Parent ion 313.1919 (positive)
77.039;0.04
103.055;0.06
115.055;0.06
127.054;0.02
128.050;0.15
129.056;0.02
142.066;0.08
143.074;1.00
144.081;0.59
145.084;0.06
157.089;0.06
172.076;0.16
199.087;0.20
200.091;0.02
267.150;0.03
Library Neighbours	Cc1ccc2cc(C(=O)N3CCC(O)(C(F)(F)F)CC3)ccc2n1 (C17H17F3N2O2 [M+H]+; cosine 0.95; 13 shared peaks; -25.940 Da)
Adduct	[M+H]+
Formula	C19H24N2O2
Precursor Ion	C19H25N2O2+
Diagnostic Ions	77.039 = phenyl
Smiles	n1c(C)ccc2cc(C(=O)N3CCC(O)(CCC)CC3)ccc12
Name	1-(2-methylquinoline-6-carbonyl)-4-propylpiperidin-4-ol
Instrument	Bruker timsTOF Pro 2
Collision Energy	60 eV
Ccs	185.5
